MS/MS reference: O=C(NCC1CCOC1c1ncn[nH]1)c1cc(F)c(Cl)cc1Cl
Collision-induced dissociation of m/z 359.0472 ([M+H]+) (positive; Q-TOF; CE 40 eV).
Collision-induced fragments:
weak, 0-5%: 78.034 [C5H4N+]	82.040 [C3H4N3+]	83.050 [C5H7O+]	95.061	110.072 [C5H8N3+]	162.953 [C6H2Cl2F+]
medium, 5-30%: 124.088	134.072 [C7H8N3+]	140.083	152.082
strong, 30-100%: 122.072 [C6H8N3+]	190.947 [C7H2Cl2FO+]
Collision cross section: 178.6
